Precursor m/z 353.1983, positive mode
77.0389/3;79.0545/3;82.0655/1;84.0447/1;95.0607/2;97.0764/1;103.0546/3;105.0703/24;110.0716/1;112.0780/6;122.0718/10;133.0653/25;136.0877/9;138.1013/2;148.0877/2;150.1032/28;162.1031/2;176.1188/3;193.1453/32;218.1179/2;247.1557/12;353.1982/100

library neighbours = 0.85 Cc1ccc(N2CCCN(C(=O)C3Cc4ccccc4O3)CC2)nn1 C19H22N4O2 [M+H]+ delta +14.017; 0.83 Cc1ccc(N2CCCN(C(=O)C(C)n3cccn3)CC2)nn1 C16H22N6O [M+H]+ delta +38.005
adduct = [M+H]+
formula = C20H24N4O2
name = 1-(3,4-dihydro-2H-1-benzopyran-2-carbonyl)-4-(6-methylpyridazin-3-yl)-1,4-diazepane
smiles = Cc1ccc(N2CCCN(C(=O)C3CCc4ccccc4O3)CC2)nn1
instrument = Bruker timsTOF Pro 2
collision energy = stepped 20/40/60 eV
ccs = 171.8
